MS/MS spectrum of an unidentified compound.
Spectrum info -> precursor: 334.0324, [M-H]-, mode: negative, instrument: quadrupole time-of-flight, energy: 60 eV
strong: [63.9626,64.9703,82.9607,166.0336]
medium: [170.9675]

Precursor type [M-H]-; M(neutral) = 334.0324 + 1.0073 = 335.0397 Da.
Of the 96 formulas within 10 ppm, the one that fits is C13H15ClFNO4S (+0.7 ppm, RDBE 6).
Annotated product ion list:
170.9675 C7H4ClOS-, loss of C6H10FNO3
64.9703 HO2S-, loss of C13H13ClFNO2
63.9626 O2S-, loss of C13H14ClFNO2
Final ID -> O=S(=O)(c1cc(Cl)c(C)c(C(=O)O)c1)N1CCCC(F)C1 | C13H15ClFNO4S
No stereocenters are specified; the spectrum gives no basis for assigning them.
